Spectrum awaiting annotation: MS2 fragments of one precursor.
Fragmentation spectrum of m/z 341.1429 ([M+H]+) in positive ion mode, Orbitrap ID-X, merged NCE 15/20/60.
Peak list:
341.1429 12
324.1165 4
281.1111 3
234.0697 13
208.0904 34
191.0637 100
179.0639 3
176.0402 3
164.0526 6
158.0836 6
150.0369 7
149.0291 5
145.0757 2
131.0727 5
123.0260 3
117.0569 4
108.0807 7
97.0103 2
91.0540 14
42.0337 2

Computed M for [M+H]+: 341.1429 - 1.0073 = 340.1356
Taking C18H20N4OS from the 29 candidates at 5 ppm (-0.5 ppm error, RDBE 11).
Annotated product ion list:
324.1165 C18H18N3OS+, loss of ammonia (H3N)
234.0697 C11H12N3OS+, loss of C7H9N
208.0904 C10H14N3S+, loss of C8H7NO
191.0637 C10H11N2S+, loss of C8H10N2O
158.0836 C10H10N2+, loss of C8H11N2OS
108.0807 C7H10N+, loss of C11H11N3OS
91.0540 C7H7+, loss of C11H14N4OS; benzyl/tropylium
Assign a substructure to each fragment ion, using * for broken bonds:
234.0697 *C(=O)NCCc1ccc(-c2cnn(C)c2)s1
208.0904 *NCCc1ccc(-c2cnn(C)c2)s1
191.0637 *CCc1ccc(-c2cnn(C)c2)s1
108.0807 *NCc1ccccc1
The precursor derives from 1-benzyl-3-{2-[5-(1-methyl-1H-pyrazol-4-yl)thiophen-2-yl]ethyl}urea (C18H20N4OS), SMILES Cn1cc(-c2ccc(CCNC(=O)NCc3ccccc3)s2)cn1.
Caveat: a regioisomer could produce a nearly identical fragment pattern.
